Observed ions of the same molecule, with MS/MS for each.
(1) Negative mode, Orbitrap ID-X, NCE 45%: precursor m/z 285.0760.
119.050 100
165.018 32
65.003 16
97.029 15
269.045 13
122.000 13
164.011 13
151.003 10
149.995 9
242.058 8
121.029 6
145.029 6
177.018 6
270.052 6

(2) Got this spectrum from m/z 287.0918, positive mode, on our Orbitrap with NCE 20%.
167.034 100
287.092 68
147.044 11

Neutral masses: 286.0833 from 285.0760 as [M-H]-; 286.0845 from 287.0918 as [M+H]+.
What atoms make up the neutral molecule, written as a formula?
C16H14O5
Annotate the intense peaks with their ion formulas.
from the [M-H]- precursor, 269.045 C15H9O5-; 165.018 C8H5O4-; 122.000 C6H2O3-; 119.050 C8H7O-; 97.029 C5H5O2-
NP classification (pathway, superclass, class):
Shikimates and Phenylpropanoids; Flavonoids; Chalcones
Substance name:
Helichrysetin
Tentative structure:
COc1cc(O)cc(O)c1C(=O)C=Cc1ccc(O)cc1
Which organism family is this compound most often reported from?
Zingiberaceae
